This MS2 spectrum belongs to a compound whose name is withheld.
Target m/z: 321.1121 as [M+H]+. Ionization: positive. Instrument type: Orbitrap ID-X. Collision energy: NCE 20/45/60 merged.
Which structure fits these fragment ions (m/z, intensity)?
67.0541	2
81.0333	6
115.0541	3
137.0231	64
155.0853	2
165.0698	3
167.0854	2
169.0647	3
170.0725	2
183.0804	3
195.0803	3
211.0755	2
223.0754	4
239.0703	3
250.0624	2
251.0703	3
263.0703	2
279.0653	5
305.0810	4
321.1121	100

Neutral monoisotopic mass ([M+H]+): 321.1121 - 1.0073 = 320.1048 Da
Mass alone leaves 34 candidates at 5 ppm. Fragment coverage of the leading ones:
C20H16O4 -0.1 ppm, 100%
C11H18FN4O4P -0.5 ppm, 98%
C18H18F2OS +0.6 ppm, 95%
C10H14F2N6O4 +1.1 ppm, 100%
Rather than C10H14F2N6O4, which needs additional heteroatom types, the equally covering C20H16O4 is selected (-0.1 ppm, RDBE 13).
The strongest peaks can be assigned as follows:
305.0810 C19H13O4+, loss of CH4
279.0653 C17H11O4+, loss of C3H6
251.0703 C16H11O3+, loss of C4H6O
81.0333 C5H5O+, loss of C15H12O3
Substructure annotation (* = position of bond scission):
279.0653 *C=Cc1cc(-c2coc3cc(O)ccc3c2=O)ccc1O*
81.0333 *C=CC(C)(C)O*
NPClassifier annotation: Shikimates and Phenylpropanoids; Isoflavonoids
It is Corylin, C20H16O4; SMILES string Oc1ccc2c(=O)c(-c3ccc4c(c3)C=CC(C)(C)O4)coc2c1.
